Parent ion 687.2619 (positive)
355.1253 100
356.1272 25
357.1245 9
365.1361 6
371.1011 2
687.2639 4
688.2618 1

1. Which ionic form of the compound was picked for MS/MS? [2M+Na]+
2. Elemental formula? C18H21FN2OS
3. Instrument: Bruker timsTOF Pro 2
4. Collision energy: stepped 20/40/60 eV
5. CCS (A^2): 264.0
